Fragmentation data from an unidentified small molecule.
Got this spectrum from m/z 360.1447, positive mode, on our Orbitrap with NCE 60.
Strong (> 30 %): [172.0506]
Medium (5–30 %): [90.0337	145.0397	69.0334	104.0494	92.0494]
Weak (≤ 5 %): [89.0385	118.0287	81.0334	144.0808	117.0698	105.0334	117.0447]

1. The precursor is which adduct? [M+H]+
2. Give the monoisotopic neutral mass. 359.1382
3. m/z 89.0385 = C7H5+
4. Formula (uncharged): C20H17N5O2
5. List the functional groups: amide, benzene ring
6. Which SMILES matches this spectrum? O=C(NCCc1coc(-c2ccccc2)n1)c1ccccc1-n1cncn1
